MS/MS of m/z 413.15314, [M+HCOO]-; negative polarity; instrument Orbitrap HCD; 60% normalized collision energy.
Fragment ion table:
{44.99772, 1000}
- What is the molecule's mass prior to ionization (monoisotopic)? 368.1548
- Best-matching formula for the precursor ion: C19H23F2N2O6-
- Deduce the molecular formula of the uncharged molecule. C18H22F2N2O4
- Rings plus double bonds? 8
- Functional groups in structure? amide, methoxy, benzene ring, piperidine
- Compound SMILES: COc1ccc(C(=O)N2CCC(NC(=O)C3CC3)CC2)cc1OC(F)F
